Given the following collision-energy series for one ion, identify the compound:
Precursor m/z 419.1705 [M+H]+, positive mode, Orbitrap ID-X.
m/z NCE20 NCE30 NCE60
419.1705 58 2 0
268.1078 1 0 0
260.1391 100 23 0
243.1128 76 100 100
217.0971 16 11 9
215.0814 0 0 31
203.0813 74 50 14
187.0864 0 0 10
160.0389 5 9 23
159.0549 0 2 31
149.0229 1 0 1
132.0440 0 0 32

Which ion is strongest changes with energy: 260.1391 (C14H18N3O2+) at the low end, 243.1128 (C14H15N2O2+) at the high end.
{"fragments": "260.1391 C14H18N3O2+; 243.1128 C14H15N2O2+; 217.0971 C12H13N2O2+; 215.0814 C12H11N2O2+; 203.0813 C11H11N2O2+; 187.0864 C11H11N2O+; 160.0389 C9H6NO2+; 159.0549 C9H7N2O+", "formula": "C23H22N4O4", "smiles": "CCOc1ccc(-c2ccc(=O)n(CCNC(=O)Cc3noc4ccccc34)n2)cc1"}
